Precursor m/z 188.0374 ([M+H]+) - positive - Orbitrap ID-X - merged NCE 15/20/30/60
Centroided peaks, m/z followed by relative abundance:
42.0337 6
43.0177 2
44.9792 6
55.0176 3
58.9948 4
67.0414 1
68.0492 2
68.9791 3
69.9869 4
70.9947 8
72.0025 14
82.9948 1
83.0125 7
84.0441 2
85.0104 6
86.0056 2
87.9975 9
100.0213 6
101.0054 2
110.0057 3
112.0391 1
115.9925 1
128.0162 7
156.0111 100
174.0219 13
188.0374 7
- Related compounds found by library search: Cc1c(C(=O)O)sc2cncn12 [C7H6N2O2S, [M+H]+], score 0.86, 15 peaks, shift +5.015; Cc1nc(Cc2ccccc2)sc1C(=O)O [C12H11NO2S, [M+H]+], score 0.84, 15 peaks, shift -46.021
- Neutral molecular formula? C7H9NO3S
- What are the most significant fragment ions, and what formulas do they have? 174.0219 C6H8NO3S+, 156.0111 C6H6NO2S+, 128.0162 C5H6NOS+
- What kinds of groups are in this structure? carboxylic acid; methoxy; thiazole
- Report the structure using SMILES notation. COCc1nc(C)c(C(=O)O)s1
